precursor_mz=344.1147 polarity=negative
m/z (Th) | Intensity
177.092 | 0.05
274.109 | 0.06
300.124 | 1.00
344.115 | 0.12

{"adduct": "[M-H]-", "candidate_formulas": "C18H19NO6 (+2.1 ppm), C12H21F2NO8 (-4.5 ppm), C19H20FNO2S (+6.1 ppm); 66 CHNOPSFCl formulas within 10 ppm", "formula": "C18H19NO6", "fragments": "300.124 C17H18NO4-, 274.109 C15H16NO4-, 177.092 C11H13O2-", "neutral_losses": "CO2 (carbon dioxide) to 300.124", "rdbe": "10", "smiles": "c12ccc(C(C)(C)C(=O)NCc3ccc(C(=O)O)o3)cc1OCCO2", "instrument": "Bruker timsTOF Pro 2", "collision_energy": "20 eV", "ccs": "179.7"}
